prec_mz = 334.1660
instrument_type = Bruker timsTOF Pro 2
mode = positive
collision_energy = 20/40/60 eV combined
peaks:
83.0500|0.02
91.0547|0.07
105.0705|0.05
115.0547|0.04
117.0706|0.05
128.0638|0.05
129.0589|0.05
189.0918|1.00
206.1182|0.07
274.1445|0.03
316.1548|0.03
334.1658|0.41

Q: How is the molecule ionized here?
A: [M+H]+
Q: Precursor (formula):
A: C18H24NO5+
Q: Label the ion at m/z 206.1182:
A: C12H16NO2+
Q: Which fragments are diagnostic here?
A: 91.0547 = benzyl/tropylium
Q: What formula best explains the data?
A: C18H23NO5
Q: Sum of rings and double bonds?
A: 8
Q: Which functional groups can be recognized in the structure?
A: carboxylic acid; amide; benzene ring
Q: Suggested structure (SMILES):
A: O=C(O)CC1(NC(=O)c2ccc(C3CCOCC3)cc2)CCOC1
